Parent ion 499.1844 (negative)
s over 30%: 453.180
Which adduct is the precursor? [M+HCOO]-
Suggest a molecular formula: C24H22N8O2
Assign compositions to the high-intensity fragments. 453.180 C24H21N8O2-
Identify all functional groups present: amide; aniline nitrogen; benzene ring; imidazole; pyrazole; pyrimidine
Annotated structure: Cn1c(=O)[nH]c2ccc(C(=O)NCCC3CN(c4ncnc5[nH]ncc45)c4ccccc43)cc21
Which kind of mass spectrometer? Orbitrap ID-X
CE: 20% (normalized)
